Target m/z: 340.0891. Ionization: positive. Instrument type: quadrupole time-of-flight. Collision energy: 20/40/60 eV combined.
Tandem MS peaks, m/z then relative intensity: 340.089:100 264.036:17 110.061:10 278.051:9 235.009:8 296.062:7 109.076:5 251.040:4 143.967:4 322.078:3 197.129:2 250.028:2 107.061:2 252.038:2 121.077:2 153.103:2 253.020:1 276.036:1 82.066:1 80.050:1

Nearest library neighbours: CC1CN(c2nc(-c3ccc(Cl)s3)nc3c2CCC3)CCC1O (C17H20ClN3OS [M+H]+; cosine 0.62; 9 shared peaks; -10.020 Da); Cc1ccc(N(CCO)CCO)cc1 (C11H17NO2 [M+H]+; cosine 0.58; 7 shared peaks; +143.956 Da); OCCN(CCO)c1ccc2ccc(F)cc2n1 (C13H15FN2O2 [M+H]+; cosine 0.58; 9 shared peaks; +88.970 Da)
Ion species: [M+H]+
Candidate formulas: C15H18ClN3O2S (+2.9 ppm), C8H20F2N3O5PS (-3.3 ppm), C16H10F5N3 (+6.9 ppm), C8H21Cl2FN5O2P (+7.2 ppm), C9H18F4N3O2PS (+7.3 ppm); 89 CHNOPSFCl formulas within 10 ppm
What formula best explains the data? C15H18ClN3O2S
Major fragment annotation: 322.078 C15H17ClN3OS+, 296.062 C13H15ClN3OS+, 278.051 C13H13ClN3S+, 264.036 C12H11ClN3S+, 235.009 C11H8ClN2S+
Predicted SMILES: OCCN(CCO)c1nc(-c2ccc(Cl)s2)nc2c1CCC2
